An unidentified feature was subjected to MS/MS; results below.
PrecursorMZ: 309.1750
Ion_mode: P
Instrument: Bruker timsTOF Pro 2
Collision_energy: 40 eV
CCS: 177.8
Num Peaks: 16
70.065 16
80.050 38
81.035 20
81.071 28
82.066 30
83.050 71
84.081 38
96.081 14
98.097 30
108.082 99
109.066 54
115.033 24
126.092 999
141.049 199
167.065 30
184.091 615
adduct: [M+H]+
neutral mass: 308.1671
precursor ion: C15H25N4OS+
fragments: 184.091 C8H14N3S+; 141.049 C6H9N2S+; 126.092 C7H12NO+; 108.082 C7H10N+; 83.050 C5H7O+
diagnostic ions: 84.081 = tetrahydropyridinium (piperidine type)
formula: C15H24N4OS
rdbe: 6
groups: amide; secondary amine; aniline nitrogen; piperidine; piperazine; thiazole
smiles: Cc1cnc(N2CCN(C(=O)CC3CCCNC3)CC2)s1
name: 1-[4-(5-methyl-1,3-thiazol-2-yl)piperazin-1-yl]-2-(piperidin-3-yl)ethan-1-one
